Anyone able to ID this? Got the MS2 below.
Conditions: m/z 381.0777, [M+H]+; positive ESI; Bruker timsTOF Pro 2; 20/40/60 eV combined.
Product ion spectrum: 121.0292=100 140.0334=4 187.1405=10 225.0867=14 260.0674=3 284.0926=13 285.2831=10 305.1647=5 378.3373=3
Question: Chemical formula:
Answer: C18H18Cl2N2O3
Question: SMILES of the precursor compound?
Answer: CCOc1ccc(C(=O)N(C)CC(=O)Nc2c(Cl)cccc2Cl)cc1
